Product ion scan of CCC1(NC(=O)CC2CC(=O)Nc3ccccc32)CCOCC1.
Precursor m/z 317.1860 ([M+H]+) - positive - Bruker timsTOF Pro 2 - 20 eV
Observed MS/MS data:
95.086:33;113.097:89;146.060:827;188.072:189;205.098:1000;317.187:78
Ion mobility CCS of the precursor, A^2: 171.3
